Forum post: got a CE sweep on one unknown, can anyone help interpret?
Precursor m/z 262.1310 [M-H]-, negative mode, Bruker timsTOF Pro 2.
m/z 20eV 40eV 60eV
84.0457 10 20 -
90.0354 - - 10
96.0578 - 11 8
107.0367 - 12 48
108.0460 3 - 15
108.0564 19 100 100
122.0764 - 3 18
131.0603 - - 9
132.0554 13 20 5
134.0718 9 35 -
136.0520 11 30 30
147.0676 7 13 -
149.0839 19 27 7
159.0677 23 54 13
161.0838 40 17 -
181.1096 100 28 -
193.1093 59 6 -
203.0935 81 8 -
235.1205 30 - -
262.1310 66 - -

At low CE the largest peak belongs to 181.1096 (C8H13N4O-); by high CE, 108.0564 (C5H6N3-) is largest.
Formula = C12H17N5O2
Smiles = COC1CC(c2nc(C)n[nH]2)N(Cc2ccno2)C1
Name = 5-[(2S,4R)-4-methoxy-1-[(1,2-oxazol-5-yl)methyl]pyrrolidin-2-yl]-3-methyl-1H-1,2,4-triazole
